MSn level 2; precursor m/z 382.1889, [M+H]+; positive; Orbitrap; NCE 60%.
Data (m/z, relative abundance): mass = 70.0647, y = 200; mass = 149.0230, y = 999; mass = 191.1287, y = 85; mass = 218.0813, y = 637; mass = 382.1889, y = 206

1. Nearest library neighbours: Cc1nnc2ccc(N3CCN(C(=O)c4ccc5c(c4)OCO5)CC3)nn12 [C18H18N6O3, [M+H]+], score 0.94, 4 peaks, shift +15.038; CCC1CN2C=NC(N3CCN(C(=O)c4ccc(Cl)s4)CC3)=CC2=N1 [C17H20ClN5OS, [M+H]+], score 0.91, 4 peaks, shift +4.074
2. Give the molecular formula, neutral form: C20H23N5O3
3. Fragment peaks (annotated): 218.0813 C12H12NO3+; 191.1287 C10H15N4+; 149.0230 C8H5O3+; 70.0647 C4H8N+
4. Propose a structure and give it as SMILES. CCC1CN2C=NC(N3CCN(C(=O)c4ccc5c(c4)OCO5)CC3)=CC2=N1
